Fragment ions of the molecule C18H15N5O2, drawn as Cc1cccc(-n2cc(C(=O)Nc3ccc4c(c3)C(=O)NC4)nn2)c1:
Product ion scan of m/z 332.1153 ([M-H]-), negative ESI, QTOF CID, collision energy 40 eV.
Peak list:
strong (>30%): 130.0657 171.0568 [C10H7N2O-] 147.0563 [C8H7N2O-] 173.0360 [C9H5N2O2-]
medium (5-30%): 186.0432 276.1140 [C17H14N3O-] 129.0582 233.1066 212.0473 [C11H6N3O2-]
weak (<5%): 132.0449 [C8H6NO-] 213.0543 [C11H7N3O2-] 118.0273 170.0484 169.0395 [C10H5N2O-] 128.0504 145.0532 304.1121
CCS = 191.2
